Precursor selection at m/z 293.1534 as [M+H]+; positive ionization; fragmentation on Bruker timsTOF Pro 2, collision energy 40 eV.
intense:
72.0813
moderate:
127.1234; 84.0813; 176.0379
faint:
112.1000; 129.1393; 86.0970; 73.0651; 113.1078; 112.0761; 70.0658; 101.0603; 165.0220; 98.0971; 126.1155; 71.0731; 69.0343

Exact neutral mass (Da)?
292.1457
Which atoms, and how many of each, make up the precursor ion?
C12H25N2O4S+
Which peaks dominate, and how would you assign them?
127.1234 C7H15N2+; 84.0813 C5H10N+; 72.0813 C4H10N+
Identify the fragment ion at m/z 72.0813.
C4H10N+
m/z 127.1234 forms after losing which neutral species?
C5H10O4S
Composition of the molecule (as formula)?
C12H24N2O4S
Q: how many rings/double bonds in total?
2
Which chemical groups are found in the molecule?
ester, methoxy, tertiary amine, sulfonamide, piperazine
Give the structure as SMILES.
COC(=O)C(C)CS(=O)(=O)N1CCN(C)C(C)C1C
